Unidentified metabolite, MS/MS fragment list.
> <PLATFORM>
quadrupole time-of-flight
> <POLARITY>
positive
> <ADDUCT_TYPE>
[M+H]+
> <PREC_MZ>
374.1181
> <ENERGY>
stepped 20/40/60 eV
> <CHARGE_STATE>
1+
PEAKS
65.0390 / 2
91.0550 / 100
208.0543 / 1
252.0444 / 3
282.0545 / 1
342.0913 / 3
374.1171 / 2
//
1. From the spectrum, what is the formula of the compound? C18H19N3O4S
2. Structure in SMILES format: COCCN(Cc1ccccc1)C(=O)Cn1nc(-c2cccs2)oc1=O
